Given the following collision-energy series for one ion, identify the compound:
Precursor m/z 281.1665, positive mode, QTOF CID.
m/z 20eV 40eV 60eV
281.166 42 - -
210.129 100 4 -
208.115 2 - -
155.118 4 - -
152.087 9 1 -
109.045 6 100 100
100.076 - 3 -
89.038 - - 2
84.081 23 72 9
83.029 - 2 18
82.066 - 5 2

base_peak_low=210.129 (C12H17FNO+); base_peak_high=109.045 (C7H6F+)
How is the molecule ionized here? [M+H]+
Peak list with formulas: 210.129 C12H17FNO+, 109.045 C7H6F+, 84.081 C5H10N+
Chemical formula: C15H21FN2O2
Top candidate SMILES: CC(N)C(=O)N1CCC(OCc2ccccc2F)CC1
